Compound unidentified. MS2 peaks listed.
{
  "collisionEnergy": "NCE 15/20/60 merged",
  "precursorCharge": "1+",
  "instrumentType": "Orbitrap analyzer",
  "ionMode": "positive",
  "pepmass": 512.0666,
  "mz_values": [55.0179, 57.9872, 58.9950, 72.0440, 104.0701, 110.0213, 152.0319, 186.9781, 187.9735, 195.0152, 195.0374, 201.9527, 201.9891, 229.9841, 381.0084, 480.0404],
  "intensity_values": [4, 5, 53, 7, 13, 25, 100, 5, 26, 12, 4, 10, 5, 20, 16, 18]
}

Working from [M+H]+: M = 512.0666 - 1.0073 = 511.0593 Da.
formula_candidates=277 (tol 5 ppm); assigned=C19H18ClF4N3O5S; error=+0.3 ppm; rdbe=10
Major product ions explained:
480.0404 C18H15ClF4N3O4S+, loss of methanol (CH4O)
186.9781 C8H5ClFS+, loss of C11H14F3N3O5
104.0701 C4H10NO2+, loss of C15H9ClF4N2O3S
72.0440 C3H6NO+, loss of C16H13ClF4N2O4S
58.9950 C2H3S+, loss of C17H16ClF4N3O5
57.9872 C2H2S+, loss of C17H17ClF4N3O5
55.0179 C3H3O+, loss of C16H16ClF4N3O4S
Substructure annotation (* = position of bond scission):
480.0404 *C(=O)CCNC(=O)C(C)Sc1cc(-n2c(=O)cc(C(F)(F)F)n(C)c2=O)c(F)cc1Cl
186.9781 *c1cc(SC(*)C)c(Cl)cc1F
104.0701 *NCCC(=O)OC
What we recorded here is Tiafenacil, with formula C19H18ClF4N3O5S and SMILES COC(=O)CCNC(=O)C(C)Sc1cc(-n2c(=O)cc(C(F)(F)F)n(C)c2=O)c(F)cc1Cl.
